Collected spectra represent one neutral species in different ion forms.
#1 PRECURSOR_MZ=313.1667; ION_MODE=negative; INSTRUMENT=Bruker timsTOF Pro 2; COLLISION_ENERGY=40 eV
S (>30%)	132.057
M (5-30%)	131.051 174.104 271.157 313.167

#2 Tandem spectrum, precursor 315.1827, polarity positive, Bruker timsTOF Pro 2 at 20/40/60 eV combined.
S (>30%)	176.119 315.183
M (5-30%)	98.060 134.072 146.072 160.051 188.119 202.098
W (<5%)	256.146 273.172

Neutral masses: 314.1740 from 313.1667 as [M-H]-, 314.1754 from 315.1827 as [M+H]+.
Q: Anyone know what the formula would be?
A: C17H22N4O2
Q: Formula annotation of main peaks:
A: from the [M+H]+ precursor, 202.098 C11H12N3O+; 188.119 C11H14N3+; 176.119 C10H14N3+; 134.072 C7H8N3+; 98.060 C5H8NO+
Q: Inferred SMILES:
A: CCCn1c(NC(=O)C2CCN(C(C)=O)C2)nc2ccccc21
